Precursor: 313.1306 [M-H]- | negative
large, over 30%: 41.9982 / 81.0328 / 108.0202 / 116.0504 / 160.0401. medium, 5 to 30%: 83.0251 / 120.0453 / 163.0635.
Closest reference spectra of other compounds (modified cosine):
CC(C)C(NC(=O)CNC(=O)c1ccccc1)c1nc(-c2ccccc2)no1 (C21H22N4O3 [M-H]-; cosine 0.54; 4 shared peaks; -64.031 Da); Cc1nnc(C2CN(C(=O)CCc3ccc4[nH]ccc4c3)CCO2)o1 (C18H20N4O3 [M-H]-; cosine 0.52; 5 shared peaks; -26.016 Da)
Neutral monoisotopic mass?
314.1379
Which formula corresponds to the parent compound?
C16H18N4O3
Enter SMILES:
O=C(CNC(=O)c1ccccc1)Nc1cnn(C2CCOC2)c1
Which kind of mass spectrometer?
Orbitrap ID-X
CE:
NCE 60%
